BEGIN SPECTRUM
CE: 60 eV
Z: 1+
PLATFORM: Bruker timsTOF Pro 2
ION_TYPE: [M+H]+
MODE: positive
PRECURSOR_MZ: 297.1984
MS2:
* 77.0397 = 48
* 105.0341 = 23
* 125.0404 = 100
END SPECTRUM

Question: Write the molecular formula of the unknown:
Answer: C16H25FN2O2
Question: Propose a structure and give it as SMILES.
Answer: c1cc(CNC(CC(C)C)C(=O)NC)cc(F)c1OCC
Question: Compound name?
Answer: (2S)-2-{[(4-ethoxy-3-fluorophenyl)methyl]amino}-N,4-dimethylpentanamide
